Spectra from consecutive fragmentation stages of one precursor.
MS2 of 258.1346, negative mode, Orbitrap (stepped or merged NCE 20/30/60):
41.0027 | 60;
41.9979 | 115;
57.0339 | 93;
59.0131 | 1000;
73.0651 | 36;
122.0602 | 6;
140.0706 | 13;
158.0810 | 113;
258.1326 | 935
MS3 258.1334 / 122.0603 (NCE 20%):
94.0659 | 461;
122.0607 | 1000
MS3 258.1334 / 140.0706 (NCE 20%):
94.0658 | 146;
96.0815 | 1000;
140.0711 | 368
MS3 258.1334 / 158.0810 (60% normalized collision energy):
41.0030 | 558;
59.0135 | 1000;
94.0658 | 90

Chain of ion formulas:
C12H20NO5-, minus C5H12O4 gives C7H8NO-
C12H20NO5-, minus C5H10O3 gives C7H10NO2-
Adduct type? [M-H]-. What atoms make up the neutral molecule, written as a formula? C12H21NO5. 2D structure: CC(C)(C)OC(=O)N1CCC(O)(CC(=O)O)CC1.
